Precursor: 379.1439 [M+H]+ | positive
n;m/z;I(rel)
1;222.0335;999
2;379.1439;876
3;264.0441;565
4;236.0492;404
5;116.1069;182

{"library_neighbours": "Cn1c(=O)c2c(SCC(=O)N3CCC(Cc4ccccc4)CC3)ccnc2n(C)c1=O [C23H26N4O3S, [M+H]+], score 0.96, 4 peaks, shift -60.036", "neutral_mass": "378.1362", "formula": "C17H22N4O4S", "groups": "amide, thioether, pyridine, morpholine, pyrimidine", "smiles": "CC1CN(C(=O)CSc2ccnc3c2c(=O)n(C)c(=O)n3C)CC(C)O1", "instrument": "Orbitrap ID-X", "collision_energy": "NCE 20%"}
